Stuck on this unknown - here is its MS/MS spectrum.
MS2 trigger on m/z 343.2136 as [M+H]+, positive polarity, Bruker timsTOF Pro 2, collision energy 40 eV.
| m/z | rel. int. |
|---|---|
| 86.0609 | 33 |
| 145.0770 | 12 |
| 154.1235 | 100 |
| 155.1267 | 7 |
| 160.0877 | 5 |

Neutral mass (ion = [M+H]+): 343.2136 - 1.0073 = 342.2063 Da.
Within 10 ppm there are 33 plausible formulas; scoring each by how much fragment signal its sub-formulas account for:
C16H27FN4O3 -1.2 ppm, 96%
C19H26N4O2 +2.2 ppm, 96%
C17H31N2O3P -2.6 ppm, 96%
C18H31ClN2O2 -3.2 ppm, 96%
C9H24F2N10O2 +3.4 ppm, 96%
Candidate C19H26N4O2 preferred (+2.2 ppm, RDBE 9); candidates such as C16H27FN4O3 achieve the same coverage only with more heteroatom kinds.
Annotated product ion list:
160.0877 C9H10N3+, loss of C10H17NO2
154.1235 C9H16NO+, loss of C10H11N3O
145.0770 C9H9N2+, loss of C10H18N2O2
86.0609 C4H8NO+, loss of C15H19N3O
Everything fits Cc1ccc2[nH]c(CNC(=O)C3COCCN3CC3CCC3)nc2c1, a C19H26N4O2 molecule.
